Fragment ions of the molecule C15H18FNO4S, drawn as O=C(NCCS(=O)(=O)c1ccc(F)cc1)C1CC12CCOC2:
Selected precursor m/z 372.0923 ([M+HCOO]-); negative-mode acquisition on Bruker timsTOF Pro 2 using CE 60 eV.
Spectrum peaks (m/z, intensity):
63.9618	36	O2S-
78.9844	43
78.9878	53	CH3O2S-
95.0308	999	C6H4F-
111.0244	56
158.9908	176
173.0079	54	C7H6FO2S-
173.0126	25
CCS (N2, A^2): 178.1
